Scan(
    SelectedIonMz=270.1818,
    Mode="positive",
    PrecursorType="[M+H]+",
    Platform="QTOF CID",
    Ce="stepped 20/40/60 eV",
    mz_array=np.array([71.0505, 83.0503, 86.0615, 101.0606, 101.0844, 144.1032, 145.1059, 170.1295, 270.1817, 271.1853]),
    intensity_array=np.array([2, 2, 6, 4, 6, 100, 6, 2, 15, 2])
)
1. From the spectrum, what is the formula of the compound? C13H23N3O3
2. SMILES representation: CN(Cc1noc(C(C)(C)C)n1)C1(CO)CCOC1
